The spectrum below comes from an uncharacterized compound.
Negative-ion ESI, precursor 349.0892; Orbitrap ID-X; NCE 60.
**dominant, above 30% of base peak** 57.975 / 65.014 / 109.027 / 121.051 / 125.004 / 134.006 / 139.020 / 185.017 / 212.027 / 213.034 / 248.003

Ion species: [M-H]-. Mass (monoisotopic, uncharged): 350.0968. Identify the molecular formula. C16H19ClN4OS. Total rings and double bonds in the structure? 9. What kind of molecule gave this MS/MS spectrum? Aryl thioethers. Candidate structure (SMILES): CCCNC(=O)CSc1cc(NCc2ccc(Cl)cc2)ncn1.
